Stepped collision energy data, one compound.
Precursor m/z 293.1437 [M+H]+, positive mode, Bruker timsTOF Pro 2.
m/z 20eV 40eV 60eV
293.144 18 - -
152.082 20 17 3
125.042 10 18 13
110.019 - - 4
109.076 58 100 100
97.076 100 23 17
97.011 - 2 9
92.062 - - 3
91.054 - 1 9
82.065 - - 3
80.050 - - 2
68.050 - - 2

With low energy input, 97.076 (C5H9N2+) is the prominent product ion; with high energy input, 109.076 (C6H9N2+) is.
Q: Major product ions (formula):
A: 152.082 C7H10N3O+; 125.042 C7H9S+; 109.076 C6H9N2+; 97.076 C5H9N2+
Q: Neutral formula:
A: C14H20N4OS
Q: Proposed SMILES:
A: c1(CNC(=O)NCc2cnn(C)c2C)cc(C)sc1C
